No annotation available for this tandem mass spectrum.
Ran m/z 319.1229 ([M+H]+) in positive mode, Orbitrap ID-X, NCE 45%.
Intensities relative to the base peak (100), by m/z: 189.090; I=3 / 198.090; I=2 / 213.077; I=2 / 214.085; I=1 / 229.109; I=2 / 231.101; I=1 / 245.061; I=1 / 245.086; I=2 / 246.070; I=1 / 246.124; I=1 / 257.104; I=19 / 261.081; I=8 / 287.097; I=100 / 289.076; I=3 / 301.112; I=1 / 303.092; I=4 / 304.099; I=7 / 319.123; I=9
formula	C15H18N4O2S
smiles	COc1ccc(NC(C)=O)cc1Nc1nc(SC)ncc1C
